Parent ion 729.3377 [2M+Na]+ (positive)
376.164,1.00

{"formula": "C20H23N3O3", "precursor_ion": "C40H46N6NaO6+", "instrument": "Bruker timsTOF Pro 2", "collision_energy": "40 eV", "ccs": "278.9"}
